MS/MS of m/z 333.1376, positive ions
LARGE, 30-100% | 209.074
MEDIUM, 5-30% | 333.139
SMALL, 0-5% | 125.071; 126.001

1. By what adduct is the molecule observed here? [M+H]+
2. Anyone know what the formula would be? C16H20N4O2S
3. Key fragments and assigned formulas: 209.074 C10H13N2OS+; 126.001 C5H4NOS+; 125.071 C6H9N2O+
4. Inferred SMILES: Cc1cc(C)nc(OC2CCCN(C(=O)c3scnc3C)C2)n1
5. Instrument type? Orbitrap ID-X
6. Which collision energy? 15% (normalized)
